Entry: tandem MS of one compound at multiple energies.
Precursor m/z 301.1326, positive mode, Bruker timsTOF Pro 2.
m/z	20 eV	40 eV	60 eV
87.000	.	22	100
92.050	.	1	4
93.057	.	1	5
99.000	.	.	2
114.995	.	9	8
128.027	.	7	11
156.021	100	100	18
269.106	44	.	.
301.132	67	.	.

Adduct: [M+H]+
Formula: C14H21ClN2O3
Smiles: COc1ncc(CN2CCCC(CO)(OC)C2)cc1Cl
